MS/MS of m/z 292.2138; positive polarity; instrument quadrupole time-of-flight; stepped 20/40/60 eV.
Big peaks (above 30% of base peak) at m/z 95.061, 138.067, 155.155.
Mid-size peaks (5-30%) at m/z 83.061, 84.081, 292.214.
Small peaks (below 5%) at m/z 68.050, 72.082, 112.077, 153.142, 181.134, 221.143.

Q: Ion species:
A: [M+H]+
Q: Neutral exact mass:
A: 291.2059
Q: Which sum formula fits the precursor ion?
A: C15H26N5O+
Q: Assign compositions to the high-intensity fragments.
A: 155.155 C9H19N2+, 138.067 C6H8N3O+, 95.061 C5H7N2+
Q: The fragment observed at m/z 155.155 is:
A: C9H19N2+
Q: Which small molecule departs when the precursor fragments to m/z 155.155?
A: C6H7N3O
Q: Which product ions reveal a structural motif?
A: 84.081 = tetrahydropyridinium (piperidine type)
Q: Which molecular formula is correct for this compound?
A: C15H25N5O
Q: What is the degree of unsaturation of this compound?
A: 6
Q: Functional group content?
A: tertiary amine, urea, piperidine, pyrrolidine, imidazole
Q: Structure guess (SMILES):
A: C1CCN(C2CCCN(C(=O)NCc3cncn3C)C2)C1
